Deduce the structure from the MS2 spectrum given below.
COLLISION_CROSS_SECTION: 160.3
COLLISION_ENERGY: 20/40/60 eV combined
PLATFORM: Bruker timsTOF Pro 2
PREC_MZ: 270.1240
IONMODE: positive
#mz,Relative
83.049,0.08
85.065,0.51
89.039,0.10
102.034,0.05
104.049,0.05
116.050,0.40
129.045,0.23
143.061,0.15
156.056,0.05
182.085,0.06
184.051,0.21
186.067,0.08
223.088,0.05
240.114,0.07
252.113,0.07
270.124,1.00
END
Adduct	[M+H]+
Formula	C15H15N3O2
Smiles	CC1(c2nc(-c3cccc4[nH]ccc34)no2)CCOC1
